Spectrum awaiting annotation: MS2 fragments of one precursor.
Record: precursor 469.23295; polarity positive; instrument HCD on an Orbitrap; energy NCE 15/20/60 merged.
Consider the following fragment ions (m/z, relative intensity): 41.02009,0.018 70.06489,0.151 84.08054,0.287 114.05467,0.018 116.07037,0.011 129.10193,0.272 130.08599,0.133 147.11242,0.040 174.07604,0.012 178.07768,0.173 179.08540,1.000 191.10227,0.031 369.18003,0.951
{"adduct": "[M+H]+", "precursor_ion": "C26H33N2O6+", "neutral_losses": "C5H8O2 (C5H8O2 (Boc group as isobutene + CO2)) to 369.18003", "formula": "C26H32N2O6", "rdbe": "12", "class": "Benzenoids > Fluorenes", "groups": "carboxylic acid; carbamate; benzene ring", "smiles": "CN(C(=O)OCC1c2ccccc2-c2ccccc21)C(CCCNC(=O)OC(C)(C)C)C(=O)O", "name": "Fmoc-N-Me-Orn(Boc)-OH"}
